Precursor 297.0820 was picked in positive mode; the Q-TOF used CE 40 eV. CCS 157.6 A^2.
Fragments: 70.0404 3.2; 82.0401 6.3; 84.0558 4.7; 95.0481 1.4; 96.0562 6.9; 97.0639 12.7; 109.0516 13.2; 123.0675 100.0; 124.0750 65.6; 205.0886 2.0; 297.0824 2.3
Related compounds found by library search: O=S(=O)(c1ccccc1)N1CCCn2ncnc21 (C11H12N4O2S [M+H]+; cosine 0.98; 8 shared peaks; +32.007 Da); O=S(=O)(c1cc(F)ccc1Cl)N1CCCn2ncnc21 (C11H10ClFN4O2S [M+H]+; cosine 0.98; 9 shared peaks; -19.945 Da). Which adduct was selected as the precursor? [M+H]+. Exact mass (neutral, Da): 296.0743. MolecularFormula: C12H13FN4O2S. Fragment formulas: 84.0558 C3H6N3+, 82.0401 C3H4N3+, 70.0404 C2H4N3+. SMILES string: Cc1ccc(F)c(S(=O)(=O)N2CCCn3ncnc32)c1. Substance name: 4-(2-fluoro-5-methylbenzenesulfonyl)-4H,5H,6H,7H-[1,2,4]triazolo[1,5-a]pyrimidine.
